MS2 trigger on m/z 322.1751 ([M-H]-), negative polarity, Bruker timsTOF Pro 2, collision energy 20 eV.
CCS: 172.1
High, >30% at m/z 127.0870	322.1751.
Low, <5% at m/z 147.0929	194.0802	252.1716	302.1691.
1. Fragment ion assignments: 302.1691 C14H22F2N3O2-, 127.0870 C6H11N2O-
2. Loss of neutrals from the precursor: FH (hydrogen fluoride) to 302.1691
3. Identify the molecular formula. C14H24F3N3O2
4. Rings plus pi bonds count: 3
5. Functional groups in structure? amide, urea, piperidine, trifluoromethyl
6. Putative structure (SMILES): CC(C)(C)CC(NC(=O)N1CCC(C(N)=O)CC1)C(F)(F)F
